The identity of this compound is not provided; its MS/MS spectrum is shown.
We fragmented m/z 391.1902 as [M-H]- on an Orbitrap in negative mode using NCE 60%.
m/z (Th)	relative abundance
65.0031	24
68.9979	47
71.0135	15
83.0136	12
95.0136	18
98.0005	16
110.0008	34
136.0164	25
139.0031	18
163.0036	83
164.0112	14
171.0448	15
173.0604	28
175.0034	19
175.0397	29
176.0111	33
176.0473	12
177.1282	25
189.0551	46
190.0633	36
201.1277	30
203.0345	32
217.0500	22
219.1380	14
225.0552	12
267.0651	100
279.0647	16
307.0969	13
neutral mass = 392.1988
precursor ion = C25H27O4-
formula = C25H28O4
np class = Shikimates and Phenylpropanoids > Flavonoids > Flavanones
name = 8-[(2E)-3,7-dimethylocta-2,6-dienyl]-5,7-dihydroxy-2-phenyl-2,3-dihydrochromen-4-one
smiles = CC(C)=CCCC(C)=CCc1c(O)cc(O)c2c1OC(c1ccccc1)CC2=O
